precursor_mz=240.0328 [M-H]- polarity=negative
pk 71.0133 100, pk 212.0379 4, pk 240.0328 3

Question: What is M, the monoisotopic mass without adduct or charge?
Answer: 241.0409
Question: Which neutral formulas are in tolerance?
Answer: C8H13F2NOS2 (-2.4 ppm), C10H11NO4S (-3.3 ppm), C8H5F2N5O2 (-4.4 ppm); 8 CHNOPSFCl formulas within 5 ppm
Question: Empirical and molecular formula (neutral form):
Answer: C10H11NO4S
Question: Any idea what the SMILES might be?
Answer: O=C(O)C1CCN1S(=O)(=O)c1ccccc1
Question: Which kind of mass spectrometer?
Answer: Orbitrap ID-X
Question: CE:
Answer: NCE 15/20/60 merged
